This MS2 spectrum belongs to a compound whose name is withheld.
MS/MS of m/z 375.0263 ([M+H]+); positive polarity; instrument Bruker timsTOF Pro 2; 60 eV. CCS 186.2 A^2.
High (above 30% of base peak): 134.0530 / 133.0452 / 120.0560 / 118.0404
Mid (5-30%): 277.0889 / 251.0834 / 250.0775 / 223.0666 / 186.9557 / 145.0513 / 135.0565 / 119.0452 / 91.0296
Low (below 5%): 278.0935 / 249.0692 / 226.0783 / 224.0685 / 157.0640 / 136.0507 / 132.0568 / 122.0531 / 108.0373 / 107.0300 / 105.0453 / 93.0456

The [M+H]+ assignment implies a neutral mass of 375.0263 - 1.0073 = 374.0190 Da.
Elemental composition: C16H12BrFN4O, +3.1 ppm, RDBE 12.
Fragment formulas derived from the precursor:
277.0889 C16H10FN4+, loss of BrH3O
186.9557 C7H5BrF+, loss of C9H8N4O
145.0513 C7H5N4+, loss of C9H8BrFO
134.0530 C9H7F+, loss of C7H6BrN4O
133.0452 C9H6F+, loss of C7H7BrN4O
120.0560 C6H6N3+, loss of C10H7BrFNO
118.0404 C6H4N3+, loss of C10H9BrFNO
108.0373 C7H5F+, loss of C9H8BrN4O
Annotated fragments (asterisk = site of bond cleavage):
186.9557 *C(*)c1ccc(Br)c(F)c1
134.0530 *c1ccc(C2CC2*)cc1F
133.0452 *c1ccc(C2CC2*)cc1F
120.0560 *c1nccn2ccnc12
These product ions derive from O=C(NC1CC1c1ccc(Br)c(F)c1)c1nccn2ccnc12, molecular formula C16H12BrFN4O.
